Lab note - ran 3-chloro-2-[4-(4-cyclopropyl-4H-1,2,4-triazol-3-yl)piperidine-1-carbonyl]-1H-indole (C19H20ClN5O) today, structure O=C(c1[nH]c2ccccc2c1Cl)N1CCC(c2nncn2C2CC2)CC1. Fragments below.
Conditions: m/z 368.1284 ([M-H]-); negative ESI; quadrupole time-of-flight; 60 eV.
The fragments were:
abundant:
150.0116 [C8H5ClN-]
less abundant:
149.0039 [C8H4ClN-], 151.0987 [C7H11N4-], 286.0775
low abundance:
107.0484, 116.0507 [C8H6N-], 149.0853, 259.0657 [C14H12ClN2O-]
